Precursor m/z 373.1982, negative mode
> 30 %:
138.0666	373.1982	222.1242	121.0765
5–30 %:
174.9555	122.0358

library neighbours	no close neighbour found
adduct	[M-H]-
formula	C18H26N6O3
precursor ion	C18H25N6O3-
rdbe	9
smiles	c1c(NCC2CC(=O)N(CCOC)C2c2cnn(C)c2)ncnc1OCC
instrument	Orbitrap ID-X
collision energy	30% (normalized)
